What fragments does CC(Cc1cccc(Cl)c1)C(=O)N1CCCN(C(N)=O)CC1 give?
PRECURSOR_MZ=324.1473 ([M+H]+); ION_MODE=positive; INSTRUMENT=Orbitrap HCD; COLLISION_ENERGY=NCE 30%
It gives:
mz:101.107 ab:1.000
mz:127.086 ab:0.525
mz:153.046 ab:0.414
mz:307.121 ab:0.247
mz:125.015 ab:0.190
mz:281.142 ab:0.091
mz:144.113 ab:0.066
mz:238.099 ab:0.049
mz:99.092 ab:0.026
mz:58.065 ab:0.021
mz:279.126 ab:0.020
